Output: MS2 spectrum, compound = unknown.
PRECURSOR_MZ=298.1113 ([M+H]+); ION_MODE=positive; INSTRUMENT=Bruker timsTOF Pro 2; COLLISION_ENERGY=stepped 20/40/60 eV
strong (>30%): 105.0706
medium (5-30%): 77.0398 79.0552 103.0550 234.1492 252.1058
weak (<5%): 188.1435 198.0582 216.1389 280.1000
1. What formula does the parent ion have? C14H20NO4S+
2. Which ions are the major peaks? 252.1058 C13H18NO2S+; 105.0706 C8H9+; 103.0550 C8H7+; 79.0552 C6H7+; 77.0398 C6H5+
3. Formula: C14H19NO4S
4. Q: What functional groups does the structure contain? carboxylic acid, sulfonamide, benzene ring, piperidine
5. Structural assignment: C1CN(S(=O)(=O)CCc2ccccc2)CCC1C(=O)O
6. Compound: 1-(2-phenylethanesulfonyl)piperidine-4-carboxylic acid
